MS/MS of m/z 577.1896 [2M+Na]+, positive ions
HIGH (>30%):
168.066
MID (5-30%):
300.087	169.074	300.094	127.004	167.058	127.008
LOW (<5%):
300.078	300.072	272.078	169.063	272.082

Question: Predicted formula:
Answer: C12H15N5OS
Question: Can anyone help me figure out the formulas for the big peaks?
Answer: 127.008 C3H3N4S+
Question: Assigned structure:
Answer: Cc1ccc(-n2nnnc2SC(C)C(N)=O)c(C)c1
Question: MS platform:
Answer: Bruker timsTOF Pro 2
Question: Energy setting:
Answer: 40 eV
Question: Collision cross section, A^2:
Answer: 237.7
